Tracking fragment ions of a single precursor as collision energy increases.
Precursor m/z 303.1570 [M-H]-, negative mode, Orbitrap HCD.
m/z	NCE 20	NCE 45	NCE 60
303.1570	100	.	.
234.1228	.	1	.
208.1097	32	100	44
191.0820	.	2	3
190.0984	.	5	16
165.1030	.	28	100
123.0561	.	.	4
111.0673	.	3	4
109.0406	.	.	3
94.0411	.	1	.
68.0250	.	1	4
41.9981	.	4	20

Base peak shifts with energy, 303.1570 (C14H19N6O2-) first, then 165.1030 (C9H13N2O-) at the top of the ramp.
1. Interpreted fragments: 208.1097 C10H14N3O2-, 190.0984 C10H12N3O-, 165.1030 C9H13N2O-, 41.9981 CNO-
2. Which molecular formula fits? C14H20N6O2
3. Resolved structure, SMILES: Cc1nc(C(C)(C)C)[nH]c(=O)c1C(=O)NC(C)c1ncn[nH]1
